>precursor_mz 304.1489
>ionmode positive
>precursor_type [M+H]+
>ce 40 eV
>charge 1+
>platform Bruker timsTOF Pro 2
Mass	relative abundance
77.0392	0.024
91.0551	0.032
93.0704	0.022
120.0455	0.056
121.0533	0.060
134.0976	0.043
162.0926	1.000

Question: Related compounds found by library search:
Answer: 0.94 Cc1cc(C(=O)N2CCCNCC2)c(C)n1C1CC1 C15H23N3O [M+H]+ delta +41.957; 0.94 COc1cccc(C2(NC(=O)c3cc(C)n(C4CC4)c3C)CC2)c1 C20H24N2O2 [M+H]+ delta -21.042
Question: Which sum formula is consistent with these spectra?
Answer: C16H21N3OS
Question: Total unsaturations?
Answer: 8
Question: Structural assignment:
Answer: CCc1nc(NC(=O)c2cc(C)n(C3CC3)c2C)sc1C
